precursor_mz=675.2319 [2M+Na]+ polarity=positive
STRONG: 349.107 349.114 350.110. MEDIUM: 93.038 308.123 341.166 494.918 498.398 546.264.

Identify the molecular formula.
C17H18N4OS
Identify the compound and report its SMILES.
c1(C#N)ccc(N2CCC(NC(=O)c3ccc(C)s3)CC2)nc1
MS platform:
Bruker timsTOF Pro 2
Energy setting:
stepped 20/40/60 eV
Collision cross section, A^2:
242.9
